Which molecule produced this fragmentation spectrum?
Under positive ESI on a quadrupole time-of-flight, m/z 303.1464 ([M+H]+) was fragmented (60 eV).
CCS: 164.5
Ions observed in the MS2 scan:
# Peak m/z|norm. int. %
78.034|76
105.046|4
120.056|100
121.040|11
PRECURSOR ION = C15H19N4O3+
FORMULA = C15H18N4O3
SMILES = C(NC(=O)CCc1nc(-c2ccccn2)no1)C1CCCO1
